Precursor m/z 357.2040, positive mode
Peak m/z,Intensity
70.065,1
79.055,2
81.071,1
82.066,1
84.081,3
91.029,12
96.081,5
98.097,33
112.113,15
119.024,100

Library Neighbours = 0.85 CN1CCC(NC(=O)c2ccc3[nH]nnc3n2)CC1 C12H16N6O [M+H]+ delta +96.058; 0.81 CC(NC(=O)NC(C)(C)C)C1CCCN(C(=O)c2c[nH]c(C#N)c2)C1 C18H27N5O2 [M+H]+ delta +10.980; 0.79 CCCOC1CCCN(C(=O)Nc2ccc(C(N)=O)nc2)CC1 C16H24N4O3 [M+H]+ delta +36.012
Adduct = [M+H]+
Neutral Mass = 356.1961
Formula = C18H24N6O2
Precursor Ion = C18H25N6O2+
Fragments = 119.024 C6H3N2O+; 112.113 C7H14N+; 98.097 C6H12N+
Groups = amide, tertiary amine, nitrile
Smiles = CCN(Cc1noc(C)n1)C1CCCN(C(=O)c2c[nH]c(C#N)c2)CC1
Instrument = Bruker timsTOF Pro 2
Collision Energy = 60 eV
Ccs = 187.6
